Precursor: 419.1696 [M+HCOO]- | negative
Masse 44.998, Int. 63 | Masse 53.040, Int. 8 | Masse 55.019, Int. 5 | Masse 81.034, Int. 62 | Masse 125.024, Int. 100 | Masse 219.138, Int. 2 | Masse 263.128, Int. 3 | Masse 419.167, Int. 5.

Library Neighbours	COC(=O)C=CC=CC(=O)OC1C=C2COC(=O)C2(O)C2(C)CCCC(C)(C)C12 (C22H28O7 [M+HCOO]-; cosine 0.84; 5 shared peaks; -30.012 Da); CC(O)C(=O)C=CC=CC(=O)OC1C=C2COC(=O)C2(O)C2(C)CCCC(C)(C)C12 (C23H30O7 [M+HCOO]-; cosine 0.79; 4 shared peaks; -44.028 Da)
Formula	C21H26O6
Fragments	263.128 C15H19O4-; 125.024 C6H5O3-; 81.034 C5H5O-; 55.019 C3H3O-; 53.040 C4H5-; 44.998 CHO2-
Class	Naphthofurans
Groups	ester, lactone, aldehyde, alcohol
Name	Ustusolate e
Smiles	CC1(C)CCCC2(C)C1C(OC(=O)C=CC=CC=O)C=C1COC(=O)C12O
Main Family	Trichocomaceae
Instrument	Orbitrap ID-X, MSn scans merged into one pseudo-MS2
Collision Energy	merged NCE 15/20/40/60
